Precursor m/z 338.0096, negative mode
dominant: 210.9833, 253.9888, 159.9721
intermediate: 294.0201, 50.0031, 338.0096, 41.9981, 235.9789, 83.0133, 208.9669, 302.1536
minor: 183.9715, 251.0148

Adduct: [M-H]-
Neutral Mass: 339.0177
Formula: C14H11Cl2N3O3
Fragments: 294.0201 C13H10Cl2N3O-; 253.9888 C10H6Cl2N3O-; 210.9833 C9H5Cl2N2-
Diagnostic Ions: 41.9981 = cyanate
Groups: lactone, amide, benzene ring, imidazole, aryl chloride
Smiles: c1(Cl)cc(-n2cnc(C(=O)NC3COC(=O)C3)c2)ccc1Cl
Instrument: Orbitrap ID-X
Collision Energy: merged NCE 20/30/60
